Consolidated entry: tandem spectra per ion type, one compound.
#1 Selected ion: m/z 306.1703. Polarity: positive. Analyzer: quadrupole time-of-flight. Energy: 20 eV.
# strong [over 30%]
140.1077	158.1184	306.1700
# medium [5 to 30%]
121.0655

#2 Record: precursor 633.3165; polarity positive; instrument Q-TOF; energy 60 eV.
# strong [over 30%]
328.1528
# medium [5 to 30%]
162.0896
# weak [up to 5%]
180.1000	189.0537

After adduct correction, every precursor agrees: 305.1630 from 306.1703 as [M+H]+, 305.1636 from 633.3165 as [2M+Na]+.
Formula	C17H23NO4
Fragments	from the [M+H]+ precursor, 158.1184 C8H16NO2+; 140.1077 C8H14NO+; 121.0655 C8H9O+
Smiles	COc1ccc(CC(=O)N2CCCCC2CCC(=O)O)cc1
